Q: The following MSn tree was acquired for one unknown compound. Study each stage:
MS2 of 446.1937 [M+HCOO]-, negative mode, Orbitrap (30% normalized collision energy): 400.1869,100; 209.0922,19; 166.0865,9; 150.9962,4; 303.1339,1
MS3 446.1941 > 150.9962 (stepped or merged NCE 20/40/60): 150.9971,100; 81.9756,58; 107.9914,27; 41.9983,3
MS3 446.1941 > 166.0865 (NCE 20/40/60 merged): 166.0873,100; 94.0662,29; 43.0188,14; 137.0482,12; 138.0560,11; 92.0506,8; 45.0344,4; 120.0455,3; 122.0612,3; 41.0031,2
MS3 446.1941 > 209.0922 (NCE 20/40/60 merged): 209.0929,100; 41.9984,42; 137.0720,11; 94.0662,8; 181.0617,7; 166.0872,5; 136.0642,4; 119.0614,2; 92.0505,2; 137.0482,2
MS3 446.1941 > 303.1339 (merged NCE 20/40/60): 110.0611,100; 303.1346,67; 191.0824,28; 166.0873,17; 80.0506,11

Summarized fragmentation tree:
C22H28N3O7- -(C13H16N2O5)-> C9H12NO2-
C22H28N3O7- -(C12H15NO4)-> C10H13N2O3-
C22H28N3O7- -(C6H9NO3)-> C16H19N2O4-
Q: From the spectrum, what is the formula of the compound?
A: C21H27N3O5
Q: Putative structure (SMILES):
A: CCOC(=O)c1c(C)[nH]c(C(=O)N2CCCC(C(=O)NCc3ccco3)C2)c1C
Q: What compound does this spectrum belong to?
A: ETHYL 5-(3-{[(FURAN-2-YL)METHYL]CARBAMOYL}PIPERIDINE-1-CARBONYL)-2,4-DIMETHYL-1H-PYRROLE-3-CARBOXYLATE
